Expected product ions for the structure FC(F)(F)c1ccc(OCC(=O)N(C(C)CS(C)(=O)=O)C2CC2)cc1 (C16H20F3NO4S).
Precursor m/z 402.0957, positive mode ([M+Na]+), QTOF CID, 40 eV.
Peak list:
[68.049 8] [C4H6N+], [69.058 4] [C4H7N+], [82.064 3], [83.073 12] [C5H9N+], [98.060 40] [C5H8NO+], [99.068 3] [C5H9NO+], [124.076 16] [C7H10NO+], [138.091 44] [C8H12NO+], [139.100 32] [C8H13NO+], [200.093 2], [239.110 2], [300.120 100] [C15H17F3NO2+], [402.092 5] [C16H20F3NNaO4S+]
Collision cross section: 178.6
